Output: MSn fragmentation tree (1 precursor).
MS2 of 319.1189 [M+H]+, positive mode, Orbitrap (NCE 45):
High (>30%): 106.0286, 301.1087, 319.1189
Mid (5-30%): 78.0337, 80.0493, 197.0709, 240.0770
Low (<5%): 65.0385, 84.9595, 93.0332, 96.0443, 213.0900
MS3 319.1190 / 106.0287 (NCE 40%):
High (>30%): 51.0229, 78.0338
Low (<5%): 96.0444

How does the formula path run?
C18H15N4O2+, minus C12H11N3O gives C6H4NO+
Question: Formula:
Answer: C18H14N4O2
Question: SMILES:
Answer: O=C(Nc1ccccc1NC(=O)c1cccnc1)c1cccnc1
